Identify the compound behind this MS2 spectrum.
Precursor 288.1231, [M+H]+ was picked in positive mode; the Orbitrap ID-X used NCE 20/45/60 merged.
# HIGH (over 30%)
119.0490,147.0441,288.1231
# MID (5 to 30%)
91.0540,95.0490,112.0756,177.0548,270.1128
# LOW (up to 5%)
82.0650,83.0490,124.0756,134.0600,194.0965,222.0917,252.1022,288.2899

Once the [M+H]+ adduct is accounted for, M = 288.1231 - 1.0073 = 287.1158 Da.
Got 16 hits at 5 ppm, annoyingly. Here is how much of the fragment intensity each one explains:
C7H19FN5O4P -0.2 ppm, 90%
C16H17NO4 +0.2 ppm, 96%
C14H19F2NOS +1.0 ppm, 59%
C9H17N7O2S -2.2 ppm, 98%
C10H18N5O3P +3.8 ppm, 92%
Parsimony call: C16H17NO4 (+0.2 ppm, RDBE 9) beats C9H17N7O2S, which covers the fragments equally but needs more heteroatom kinds.
Which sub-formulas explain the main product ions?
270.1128 C16H16NO3+, loss of water (H2O)
177.0548 C10H9O3+, loss of C6H9NO
147.0441 C9H7O2+, loss of C7H11NO2
119.0490 C8H7O+, loss of C8H11NO3
95.0490 C6H7O+, loss of C10H11NO3
Top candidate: lycorine, C16H17NO4, SMILES OC1C=C2CCN3Cc4cc5c(cc4C(C1O)C23)OCO5
